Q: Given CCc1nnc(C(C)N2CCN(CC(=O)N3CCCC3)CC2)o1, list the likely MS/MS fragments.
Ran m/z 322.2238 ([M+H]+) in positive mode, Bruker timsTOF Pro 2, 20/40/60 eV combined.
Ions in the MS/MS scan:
BIG PEAKS [over 30%]: m/z 224.178 [C12H22N3O+]
MID-SIZE PEAKS [5 to 30%]: m/z 82.066 [C5H8N+]	112.100 [C6H12N2+]	125.108 [C7H13N2+]
SMALL PEAKS [up to 5%]: m/z 84.082 [C5H10N+]	97.077 [C5H9N2+]	111.093 [C6H11N2+]	195.138	322.225 [C16H28N5O2+]
Ion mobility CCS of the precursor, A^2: 184.1
